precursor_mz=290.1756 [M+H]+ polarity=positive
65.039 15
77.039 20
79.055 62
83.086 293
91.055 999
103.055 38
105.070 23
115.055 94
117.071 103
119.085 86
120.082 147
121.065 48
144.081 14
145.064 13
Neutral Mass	289.1678
Formula	C17H23NO3
Precursor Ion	C17H24NO3+
Fragments	120.082 C8H10N+, 91.055 C7H7+, 83.086 C6H11+
Smiles	CC(CC(=O)NC1CCCCC1)(C(=O)O)c1ccccc1
Instrument	Bruker timsTOF Pro 2
Collision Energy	60 eV
Ccs	167.1
